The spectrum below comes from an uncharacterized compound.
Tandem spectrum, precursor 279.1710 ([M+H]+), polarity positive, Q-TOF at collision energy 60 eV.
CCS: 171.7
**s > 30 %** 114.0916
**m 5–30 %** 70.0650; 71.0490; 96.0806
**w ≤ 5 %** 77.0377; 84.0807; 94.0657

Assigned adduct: [M+H]+. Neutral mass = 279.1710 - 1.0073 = 278.1637 Da.
Elemental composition C15H22N2O3 (+2.4 ppm, RDBE 6), picked from 13 formulas within 10 ppm.
Sub-formulas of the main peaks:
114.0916 C6H12NO+, loss of C9H11NO2
96.0806 C6H10N+, loss of C9H13NO3
84.0807 C5H10N+, loss of C10H13NO3; tetrahydropyridinium (piperidine type)
71.0490 C4H7O+, loss of C11H16N2O2
70.0650 C4H8N+, loss of C11H15NO3
Annotation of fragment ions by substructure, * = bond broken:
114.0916 *CN1CCC(O)CC1
96.0806 *CN1CCC(*)CC1
84.0807 *C1CCN(*)CC1
These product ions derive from c1cccc(OC)c1NC(=O)CCN1CCC(O)CC1, molecular formula C15H22N2O3.
